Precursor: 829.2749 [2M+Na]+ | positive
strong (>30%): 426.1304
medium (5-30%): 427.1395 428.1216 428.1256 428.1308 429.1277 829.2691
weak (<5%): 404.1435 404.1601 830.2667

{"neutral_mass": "403.1411", "formula": "C19H22ClN5O3", "rdbe": "11", "instrument": "Bruker timsTOF Pro 2", "collision_energy": "20 eV", "ccs": "266.2"}
